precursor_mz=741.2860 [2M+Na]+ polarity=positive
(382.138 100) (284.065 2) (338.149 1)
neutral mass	359.1481
formula	C18H21N3O5
name	(oxan-4-yl)methyl 1-(2,3-dihydro-1,4-benzodioxin-6-yl)-5-methyl-1H-1,2,3-triazole-4-carboxylate
smiles	Cc1c(C(=O)OCC2CCOCC2)nnn1-c1ccc2c(c1)OCCO2
instrument	Bruker timsTOF Pro 2
collision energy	40 eV
ccs	285.6
